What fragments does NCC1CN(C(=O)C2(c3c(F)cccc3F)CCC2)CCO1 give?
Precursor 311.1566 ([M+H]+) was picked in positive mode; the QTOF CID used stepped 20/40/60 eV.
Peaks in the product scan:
BEGIN PEAKS
1) m/z 100.076 I 4
2) m/z 119.030 I 2
3) m/z 127.036 I 100
4) m/z 139.035 I 6
5) m/z 147.061 I 2
6) m/z 167.067 I 55
7) m/z 294.130 I 4
8) m/z 311.157 I 38
END PEAKS
CCS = 165.0
